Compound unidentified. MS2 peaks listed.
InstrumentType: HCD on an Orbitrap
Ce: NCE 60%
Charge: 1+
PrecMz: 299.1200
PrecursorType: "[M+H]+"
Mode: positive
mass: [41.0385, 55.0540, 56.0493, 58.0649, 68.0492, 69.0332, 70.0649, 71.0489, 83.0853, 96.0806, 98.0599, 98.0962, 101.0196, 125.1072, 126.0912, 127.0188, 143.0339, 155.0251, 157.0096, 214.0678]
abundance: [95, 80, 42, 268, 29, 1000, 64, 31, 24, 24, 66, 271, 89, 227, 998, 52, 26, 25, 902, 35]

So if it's [M+H]+, the molecule itself is 299.1200 - 1.0073 = 298.1127 Da.
Accurate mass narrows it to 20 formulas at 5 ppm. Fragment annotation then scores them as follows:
C14H16F2N2O3 -0.6 ppm, 99%
C9H22N4O3S2 -2.0 ppm, 96%
C9H17ClF2N6O +2.3 ppm, 98%
C8H17F2N6O2P +2.9 ppm, 78%
Best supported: C14H16F2N2O3, mass error -0.6 ppm, RDBE 7.
Which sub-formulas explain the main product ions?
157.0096 C7H3F2O2+, loss of C7H14N2O
126.0912 C7H12NO+, loss of C7H5F2NO2
98.0962 C6H12N+, loss of C8H5F2NO3
69.0332 C4H5O+, loss of C10H12F2N2O2
58.0649 C3H8N+, loss of C11H9F2NO3
Substructure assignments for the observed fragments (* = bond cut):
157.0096 *C(=O)c1c(F)ccc(O)c1F
126.0912 *C(C)CN1CCCC1=O
69.0332 *CCCC(*)=O
58.0649 *CC(C)N*
The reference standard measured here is 2,6-difluoro-3-hydroxy-N-[1-(2-oxopyrrolidin-1-yl)propan-2-yl]benzamide, C14H16F2N2O3, CC(CN1CCCC1=O)NC(=O)c1c(F)ccc(O)c1F.
Stereochemical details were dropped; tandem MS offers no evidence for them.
